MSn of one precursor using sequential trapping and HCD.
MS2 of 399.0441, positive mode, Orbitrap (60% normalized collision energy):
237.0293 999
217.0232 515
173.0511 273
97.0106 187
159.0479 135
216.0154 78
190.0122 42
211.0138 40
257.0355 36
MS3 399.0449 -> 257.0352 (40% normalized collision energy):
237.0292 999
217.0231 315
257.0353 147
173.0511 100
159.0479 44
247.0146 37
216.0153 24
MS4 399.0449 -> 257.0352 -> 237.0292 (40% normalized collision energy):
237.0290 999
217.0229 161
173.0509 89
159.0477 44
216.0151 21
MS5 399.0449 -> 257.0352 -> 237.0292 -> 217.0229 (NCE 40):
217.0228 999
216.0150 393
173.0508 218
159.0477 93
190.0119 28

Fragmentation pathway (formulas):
C17H14F3N2O2S2+ -(C6H6O2S)-> C11H8F3N2S+ -(FH)-> C11H7F2N2S+ -(FH)-> C11H6FN2S+
{"adduct": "[M+H]+", "formula": "C17H13F3N2O2S2", "smiles": "O=C(Cc1cccs1)OC1CN(c2nc3c(C(F)(F)F)cccc3s2)C1"}
